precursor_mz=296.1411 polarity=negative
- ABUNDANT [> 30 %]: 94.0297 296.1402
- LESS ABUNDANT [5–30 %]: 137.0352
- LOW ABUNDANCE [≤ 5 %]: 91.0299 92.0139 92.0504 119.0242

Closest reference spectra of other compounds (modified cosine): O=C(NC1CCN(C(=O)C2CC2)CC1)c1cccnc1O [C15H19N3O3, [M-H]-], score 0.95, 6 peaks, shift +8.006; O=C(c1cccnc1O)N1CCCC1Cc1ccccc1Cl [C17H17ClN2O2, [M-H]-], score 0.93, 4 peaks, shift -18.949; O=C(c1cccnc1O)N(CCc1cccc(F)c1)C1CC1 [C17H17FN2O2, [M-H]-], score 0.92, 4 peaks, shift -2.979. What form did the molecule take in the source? [M-H]-. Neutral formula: C17H19N3O2. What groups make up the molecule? amide, aniline nitrogen, benzene ring, pyridine, piperidine. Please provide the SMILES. O=C(NC1CCN(c2ccccc2)CC1)c1cccnc1O. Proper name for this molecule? 2-hydroxy-N-(1-phenylpiperidin-4-yl)pyridine-3-carboxamide. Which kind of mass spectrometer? Bruker timsTOF Pro 2. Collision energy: 40 eV. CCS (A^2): 257.5.
